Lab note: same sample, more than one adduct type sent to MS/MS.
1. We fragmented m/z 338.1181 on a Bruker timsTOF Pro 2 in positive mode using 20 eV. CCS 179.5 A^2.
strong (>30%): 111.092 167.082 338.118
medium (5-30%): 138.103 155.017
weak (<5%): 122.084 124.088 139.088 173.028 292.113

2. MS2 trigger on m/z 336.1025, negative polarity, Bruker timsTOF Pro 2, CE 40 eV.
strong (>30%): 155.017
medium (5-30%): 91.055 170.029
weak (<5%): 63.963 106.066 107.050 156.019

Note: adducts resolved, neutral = 337.1108 from 338.1181 as [M+H]+, 337.1098 from 336.1025 as [M-H]-.
1. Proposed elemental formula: C15H19N3O4S
2. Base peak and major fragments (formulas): from the [M-H]- precursor, 170.029 C7H8NO2S-, 155.017 C7H7O2S-, 91.055 C7H7-, 63.963 O2S-
3. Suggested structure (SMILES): n1(C)nc(C)c(C(NS(=O)(=O)c2ccc(C)cc2)C(=O)O)c1C
